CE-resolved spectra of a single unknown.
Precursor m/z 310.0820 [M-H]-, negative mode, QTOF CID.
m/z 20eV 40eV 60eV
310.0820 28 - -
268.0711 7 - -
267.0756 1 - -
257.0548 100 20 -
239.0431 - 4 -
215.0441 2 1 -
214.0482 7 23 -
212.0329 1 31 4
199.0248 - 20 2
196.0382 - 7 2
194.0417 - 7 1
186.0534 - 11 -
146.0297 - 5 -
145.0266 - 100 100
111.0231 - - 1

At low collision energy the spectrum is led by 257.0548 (C11H8F3N2O2-); at high energy, 145.0266 (C7H4F3-) takes over.
{"formula": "C14H12F3N3O2", "smiles": "N#CCCN1C(=O)CC(c2ccc(C(F)(F)F)cc2)NC1=O", "name": "3-{2,6-dioxo-4-[4-(trifluoromethyl)phenyl]-1,3-diazinan-1-yl}propanenitrile"}
